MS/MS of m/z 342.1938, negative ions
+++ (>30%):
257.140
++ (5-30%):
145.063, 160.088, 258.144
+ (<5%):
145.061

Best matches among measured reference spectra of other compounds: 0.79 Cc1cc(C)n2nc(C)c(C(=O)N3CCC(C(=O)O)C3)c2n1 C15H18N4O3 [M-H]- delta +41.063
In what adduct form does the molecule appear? [M-H]-
Possible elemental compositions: C18H25N5O2 (+0.7 ppm), C12H31Cl2N7 (-2.1 ppm), C16H24F3N5 (+7.9 ppm), C10H26FN7O5 (+9.1 ppm), C13H23F2N9 (-9.8 ppm); 28 CHNOPSFCl formulas within 10 ppm
Formula: C18H25N5O2
Exercise: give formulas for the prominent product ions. 257.140 C14H17N4O-, 160.088 C9H10N3-
Groups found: amide; urea; benzene ring; pyrrolidine; imidazole
Output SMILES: Cc1nc2cc(NC(=O)C3CCCN3C(=O)NC(C)C)ccc2n1C
Which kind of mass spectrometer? Bruker timsTOF Pro 2
Collision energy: stepped 20/40/60 eV
CCS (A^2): 194.1
